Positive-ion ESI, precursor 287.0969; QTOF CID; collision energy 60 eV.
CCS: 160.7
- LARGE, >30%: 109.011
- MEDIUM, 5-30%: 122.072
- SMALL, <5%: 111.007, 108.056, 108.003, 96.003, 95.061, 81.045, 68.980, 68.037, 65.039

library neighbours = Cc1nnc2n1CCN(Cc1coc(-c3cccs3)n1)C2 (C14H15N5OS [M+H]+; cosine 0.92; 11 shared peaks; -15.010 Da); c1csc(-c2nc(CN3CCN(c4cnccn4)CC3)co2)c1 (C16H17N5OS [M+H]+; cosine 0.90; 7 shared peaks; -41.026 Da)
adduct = [M+H]+
formula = C14H14N4OS
precursor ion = C14H15N4OS+
fragments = 122.072 C6H8N3+; 108.056 C5H6N3+; 95.061 C5H7N2+
smiles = c1(-c2nc(CN3CCn4ccnc4C3)co2)cccs1
